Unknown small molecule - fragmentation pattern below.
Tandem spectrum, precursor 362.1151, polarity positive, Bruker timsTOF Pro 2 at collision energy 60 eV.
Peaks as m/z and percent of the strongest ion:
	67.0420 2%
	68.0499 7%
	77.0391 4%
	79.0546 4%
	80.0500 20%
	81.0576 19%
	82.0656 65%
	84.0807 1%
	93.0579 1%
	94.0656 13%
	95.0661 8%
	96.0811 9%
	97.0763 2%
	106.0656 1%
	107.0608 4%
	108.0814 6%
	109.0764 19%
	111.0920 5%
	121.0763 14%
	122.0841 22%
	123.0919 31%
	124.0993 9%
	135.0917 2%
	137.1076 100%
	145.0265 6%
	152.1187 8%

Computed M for [M+H]+: 362.1151 - 1.0073 = 361.1078
Taking C15H18F3N3O2S from the 102 candidates at 10 ppm (+1.8 ppm error, RDBE 7).
Fragment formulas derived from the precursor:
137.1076 C8H13N2+, loss of C7H6F3NO2S
123.0919 C7H11N2+, loss of C8H8F3NO2S
122.0841 C7H10N2+, loss of C8H9F3NO2S
121.0763 C7H9N2+, loss of C8H10F3NO2S
109.0764 C6H9N2+, loss of C9H10F3NO2S
94.0656 C6H8N+, loss of C9H11F3N2O2S
80.0500 C5H6N+, loss of C10H13F3N2O2S
Our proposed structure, Cc1nn(C)c(C)c1CCNS(=O)(=O)c1ccccc1C(F)(F)F, matches the formula C15H18F3N3O2S.
